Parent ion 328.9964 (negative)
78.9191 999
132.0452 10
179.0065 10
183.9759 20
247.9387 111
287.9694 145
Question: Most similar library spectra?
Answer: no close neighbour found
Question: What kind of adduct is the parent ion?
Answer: [M-H]-
Question: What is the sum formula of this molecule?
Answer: C12H15BrN2O2S
Question: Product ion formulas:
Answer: 287.9694 C10H11BrNO2S-; 247.9387 C7H7BrNO2S-; 78.9191 Br-
Question: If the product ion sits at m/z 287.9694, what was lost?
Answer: C2H3N
Question: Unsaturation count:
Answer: 6
Question: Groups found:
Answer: nitrile; sulfonamide; benzene ring; aryl bromide
Question: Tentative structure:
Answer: CCC(CC#N)NS(=O)(=O)c1cccc(C)c1Br
Question: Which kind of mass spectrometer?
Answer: Bruker timsTOF Pro 2
Question: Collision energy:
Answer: 40 eV
Question: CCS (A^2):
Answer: 160.2
